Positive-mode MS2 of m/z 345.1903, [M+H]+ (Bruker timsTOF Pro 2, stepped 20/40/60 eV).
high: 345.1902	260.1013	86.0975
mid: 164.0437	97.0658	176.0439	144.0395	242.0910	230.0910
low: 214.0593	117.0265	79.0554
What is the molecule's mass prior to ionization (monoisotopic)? 344.1824. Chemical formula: C16H23F3N4O. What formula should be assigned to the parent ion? C16H24F3N4O+. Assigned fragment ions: 260.1013 C11H13F3N3O+; 176.0439 C6H5F3N3+; 164.0437 C5H5F3N3+; 97.0658 C6H9O+; 86.0975 C5H12N+. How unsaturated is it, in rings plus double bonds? 6. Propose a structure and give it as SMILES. FC(F)(F)c1ccnc(NCC2(N3CCCCC3)CCOCC2)n1. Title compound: N-{[4-(piperidin-1-yl)oxan-4-yl]methyl}-4-(trifluoromethyl)pyrimidin-2-amine.
